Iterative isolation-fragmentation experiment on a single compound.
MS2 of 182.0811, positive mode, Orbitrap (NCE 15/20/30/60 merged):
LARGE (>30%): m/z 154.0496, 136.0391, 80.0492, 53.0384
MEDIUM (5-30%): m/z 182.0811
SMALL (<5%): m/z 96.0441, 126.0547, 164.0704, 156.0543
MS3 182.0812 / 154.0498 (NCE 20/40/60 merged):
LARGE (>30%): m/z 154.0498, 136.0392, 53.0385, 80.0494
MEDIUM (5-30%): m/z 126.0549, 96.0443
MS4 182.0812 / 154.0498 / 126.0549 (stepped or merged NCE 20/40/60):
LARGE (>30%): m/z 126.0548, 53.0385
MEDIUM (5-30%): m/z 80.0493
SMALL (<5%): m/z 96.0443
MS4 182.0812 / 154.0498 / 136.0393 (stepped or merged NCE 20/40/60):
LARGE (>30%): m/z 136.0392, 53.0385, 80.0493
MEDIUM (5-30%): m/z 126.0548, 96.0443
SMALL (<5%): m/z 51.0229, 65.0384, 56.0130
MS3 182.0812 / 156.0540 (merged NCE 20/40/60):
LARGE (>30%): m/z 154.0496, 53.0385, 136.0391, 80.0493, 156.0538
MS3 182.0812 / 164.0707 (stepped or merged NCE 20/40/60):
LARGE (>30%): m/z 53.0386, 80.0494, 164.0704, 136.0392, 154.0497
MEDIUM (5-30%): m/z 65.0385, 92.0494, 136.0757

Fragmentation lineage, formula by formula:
C9H12NO3+, minus C2H4 gives C7H8NO3+, minus CO gives C6H8NO2+
C9H12NO3+, minus C2H4 gives C7H8NO3+, minus H2O gives C7H6NO2+
C9H12NO3+, minus H2O gives C9H10NO2+
{"adduct": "[M+H]+", "formula": "C9H11NO3", "smiles": "CCOc1nccc(C)c1C(=O)O"}
